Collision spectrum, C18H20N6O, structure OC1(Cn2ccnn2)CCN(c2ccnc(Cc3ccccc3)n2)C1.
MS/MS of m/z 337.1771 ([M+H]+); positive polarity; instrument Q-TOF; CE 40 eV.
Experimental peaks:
productMz=252.150, rel_int=1000, ann=C16H18N3+ | productMz=212.119, rel_int=120, ann=C13H14N3+ | productMz=198.103, rel_int=98, ann=C12H12N3+ | productMz=199.110, rel_int=92 | productMz=170.084, rel_int=62, ann=C11H10N2+ | productMz=268.145, rel_int=55, ann=C16H18N3O+ | productMz=226.134, rel_int=52, ann=C14H16N3+ | productMz=169.076, rel_int=50, ann=C11H9N2+ | productMz=254.129, rel_int=47, ann=C15H16N3O+ | productMz=210.103, rel_int=32, ann=C13H12N3+ | productMz=185.105, rel_int=27
